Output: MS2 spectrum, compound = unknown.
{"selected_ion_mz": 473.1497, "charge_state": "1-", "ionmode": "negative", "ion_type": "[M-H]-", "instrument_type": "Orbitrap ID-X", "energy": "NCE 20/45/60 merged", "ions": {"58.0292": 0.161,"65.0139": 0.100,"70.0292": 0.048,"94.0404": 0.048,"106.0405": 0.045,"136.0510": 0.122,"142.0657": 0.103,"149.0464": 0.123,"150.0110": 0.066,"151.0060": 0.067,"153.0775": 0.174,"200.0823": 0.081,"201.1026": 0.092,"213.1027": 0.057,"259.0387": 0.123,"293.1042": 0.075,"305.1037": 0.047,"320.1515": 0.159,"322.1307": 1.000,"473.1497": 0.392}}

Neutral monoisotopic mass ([M-H]-): 473.1497 + 1.0073 = 474.1570 Da
Accurate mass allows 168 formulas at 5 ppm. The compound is C25H23ClN6O2 (-0.3 ppm, 17 rings plus double bonds).
Fragment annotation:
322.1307 C17H16N5O2-, loss of C8H6ClN
293.1042 C16H13N4O2-, loss of C9H9ClN2
259.0387 C12H8ClN4O-, loss of C13H14N2O
213.1027 C13H13N2O-, loss of C12H9ClN4O
201.1026 C12H13N2O-, loss of C13H9ClN4O
149.0464 C6H5N4O-, loss of C19H17ClN2O
142.0657 C10H8N-, loss of C15H14ClN5O2
70.0292 C3H4NO-, loss of C22H18ClN5O
58.0292 C2H4NO-, loss of C23H18ClN5O
So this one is 4-[7-(4-CHLOROPHENYL)-8-OXO-7H,8H-[1,2,4]TRIAZOLO[4,3-A]PYRAZIN-3-YL]-N-[2-(1H-INDOL-3-YL)ETHYL]BUTANAMIDE, C25H23ClN6O2, with SMILES O=C(CCCc1nnc2c(=O)n(-c3ccc(Cl)cc3)ccn12)NCCc1c[nH]c2ccccc12.
